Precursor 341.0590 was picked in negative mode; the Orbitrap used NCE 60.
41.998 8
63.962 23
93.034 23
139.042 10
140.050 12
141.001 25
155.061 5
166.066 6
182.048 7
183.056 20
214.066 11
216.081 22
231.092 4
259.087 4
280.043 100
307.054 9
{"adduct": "[M-H]-", "neutral_mass": "342.0674", "candidate_formulas": "C7H18ClF2N4O5P (-2.5 ppm), C17H14N2O4S (-3.4 ppm), C17H11F5O2 (-4.8 ppm); 55 CHNOPSFCl formulas within 5 ppm", "formula": "C17H14N2O4S", "fragments": "307.054 C17H11N2O2S-, 280.043 C16H10NO2S-, 183.056 C11H7N2O-, 155.061 C10H7N2-, 141.001 C6H5O2S-, 140.050 C10H6N-, 63.962 O2S-, 41.998 CNO-", "class": "Benzenoids > Benzene and substituted derivatives > Sulfanilides", "groups": "amide, aniline nitrogen, sulfonamide, benzene ring, alkyne", "name": "oxamflatin", "smiles": "O=S(=O)(Nc1cccc(C#CC=CC(=O)NO)c1)c1ccccc1"}
